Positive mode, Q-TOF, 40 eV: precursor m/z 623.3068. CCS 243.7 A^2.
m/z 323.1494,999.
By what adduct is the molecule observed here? [2M+Na]+
What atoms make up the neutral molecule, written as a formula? C16H20N4O2
